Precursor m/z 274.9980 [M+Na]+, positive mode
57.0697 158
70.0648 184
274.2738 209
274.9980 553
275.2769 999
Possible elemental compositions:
C6H9ClN4O3S (+1.5 ppm), C11H8O5S (-1.8 ppm), C7H4F4N4S (-2.0 ppm), C6H7Cl2FN6 (-2.2 ppm), C10H6FN2O3P (-4.9 ppm); 16 CHNOPSFCl formulas within 5 ppm
Formula:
C11H8O5S
Any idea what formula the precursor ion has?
C11H8NaO5S+
Which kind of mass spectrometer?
Orbitrap ID-X
CE:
stepped or merged NCE 20/30/60
